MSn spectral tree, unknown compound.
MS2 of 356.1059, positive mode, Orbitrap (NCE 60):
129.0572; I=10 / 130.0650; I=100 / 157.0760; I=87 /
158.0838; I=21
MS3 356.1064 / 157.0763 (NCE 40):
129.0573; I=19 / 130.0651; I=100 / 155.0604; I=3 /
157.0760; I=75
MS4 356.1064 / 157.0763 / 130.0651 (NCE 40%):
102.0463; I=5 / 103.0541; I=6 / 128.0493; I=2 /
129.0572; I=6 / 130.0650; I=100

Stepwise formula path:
C18H18N3O3S+, minus C8H9NO3S gives C10H9N2+, minus CHN gives C9H8N+
Adduct: [M+H]+
Formula: C18H17N3O3S
Smiles: CNC(=O)c1ccc(S(=O)(=O)N(C)c2cccc3cccnc23)cc1
